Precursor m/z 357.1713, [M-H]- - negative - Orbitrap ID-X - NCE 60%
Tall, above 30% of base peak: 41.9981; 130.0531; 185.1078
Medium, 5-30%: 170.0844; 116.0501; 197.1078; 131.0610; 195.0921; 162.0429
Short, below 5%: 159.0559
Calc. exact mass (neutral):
358.1794
Elemental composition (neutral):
C22H22N4O
Assigned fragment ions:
185.1078 C12H13N2-, 170.0844 C11H10N2-, 130.0531 C8H6N2-, 116.0501 C8H6N-, 41.9981 CNO-
How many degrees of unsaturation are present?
14
Proposed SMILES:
Cc1cc(C#N)ccc1C(=O)N1CCC(Cc2nc3ccccc3[nH]2)CC1
